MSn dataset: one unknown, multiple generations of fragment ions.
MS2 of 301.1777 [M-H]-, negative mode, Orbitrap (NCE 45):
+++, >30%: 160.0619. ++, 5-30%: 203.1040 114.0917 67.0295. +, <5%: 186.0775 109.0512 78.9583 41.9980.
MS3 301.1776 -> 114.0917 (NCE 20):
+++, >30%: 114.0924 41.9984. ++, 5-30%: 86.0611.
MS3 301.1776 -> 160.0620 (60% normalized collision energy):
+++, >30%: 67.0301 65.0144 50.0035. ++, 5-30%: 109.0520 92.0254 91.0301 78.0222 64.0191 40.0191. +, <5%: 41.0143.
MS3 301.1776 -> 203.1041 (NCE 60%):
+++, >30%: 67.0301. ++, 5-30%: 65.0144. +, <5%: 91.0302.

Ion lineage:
C15H21N6O- -(C9H9N5)-> C6H12NO-
C15H21N6O- -(C8H15NO)-> C7H6N5-
C15H21N6O- -(C6H10O)-> C9H11N6-
Formula	C15H22N6O
Smiles	CCC(CC)C(=O)NCCNc1ccc(-n2cccn2)nn1
